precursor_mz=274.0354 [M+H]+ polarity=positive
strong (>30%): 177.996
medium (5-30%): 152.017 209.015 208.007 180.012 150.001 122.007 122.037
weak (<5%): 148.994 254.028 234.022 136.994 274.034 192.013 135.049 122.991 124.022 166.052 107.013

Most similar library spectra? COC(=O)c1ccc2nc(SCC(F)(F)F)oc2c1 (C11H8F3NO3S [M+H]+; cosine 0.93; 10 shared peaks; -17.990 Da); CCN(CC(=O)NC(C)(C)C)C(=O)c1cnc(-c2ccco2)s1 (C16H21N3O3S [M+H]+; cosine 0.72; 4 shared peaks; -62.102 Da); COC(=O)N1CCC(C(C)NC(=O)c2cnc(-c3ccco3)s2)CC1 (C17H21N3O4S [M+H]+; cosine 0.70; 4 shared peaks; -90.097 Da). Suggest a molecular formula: C11H9F2NO3S. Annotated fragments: 209.015 C9H7NO3S+, 208.007 C9H6NO3S+, 180.012 C8H6NO2S+. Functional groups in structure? ester; methoxy; thioether; benzene ring. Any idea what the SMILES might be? FC(F)CSc1nc2ccc(C(=O)OC)cc2o1. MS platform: Bruker timsTOF Pro 2. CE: 40 eV.
